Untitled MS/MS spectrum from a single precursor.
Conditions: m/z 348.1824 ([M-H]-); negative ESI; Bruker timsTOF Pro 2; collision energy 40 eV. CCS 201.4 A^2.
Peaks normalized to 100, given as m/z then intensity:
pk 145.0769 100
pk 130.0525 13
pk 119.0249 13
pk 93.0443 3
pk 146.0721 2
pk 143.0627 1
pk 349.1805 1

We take [M-H]-, so the intact neutral weighs 348.1824 + 1.0073 = 349.1897 Da.
Within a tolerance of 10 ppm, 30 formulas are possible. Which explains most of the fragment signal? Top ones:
C20H23N5O -1.7 ppm, 99%
C17H24FN5O2 -4.9 ppm, 99%
C18H28N3O2P -6.4 ppm, 99%
C19H28ClN3O -6.9 ppm, 99%
C15H23N7O3 +9.8 ppm, 99%
The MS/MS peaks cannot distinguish C20H23N5O from C15H23N7O3. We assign C20H23N5O (-1.7 ppm error, RDBE 12).
MS2 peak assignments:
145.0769 C9H9N2-, loss of C11H13N3O
130.0525 C8H6N2-, loss of C12H16N3O
119.0249 C6H3N2O-, loss of C14H19N3
Verdict: CCc1nc2ccccc2n1C1CCN(C(=O)Nc2ccncc2)CC1 (formula C20H23N5O).
